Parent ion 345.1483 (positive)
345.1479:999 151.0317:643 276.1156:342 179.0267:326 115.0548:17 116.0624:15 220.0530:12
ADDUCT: [M+H]+
FORMULA: C18H21ClN4O
FRAGMENTS: 276.1156 C16H19ClNO+, 179.0267 C10H8ClO+, 151.0317 C9H8Cl+
SMILES: O=C(N1CCCC(Cn2cncn2)C1)C1(c2ccc(Cl)cc2)CC1
INSTRUMENT: Bruker timsTOF Pro 2
COLLISION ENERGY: 20 eV
CCS: 182.2
